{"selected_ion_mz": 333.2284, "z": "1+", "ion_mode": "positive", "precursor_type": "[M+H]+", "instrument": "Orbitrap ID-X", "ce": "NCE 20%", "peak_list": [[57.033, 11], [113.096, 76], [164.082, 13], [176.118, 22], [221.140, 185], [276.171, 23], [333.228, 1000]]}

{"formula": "C18H28N4O2", "smiles": "CN1CCN(c2cccc(C(=O)NCC3(C)CCCCO3)n2)CC1"}
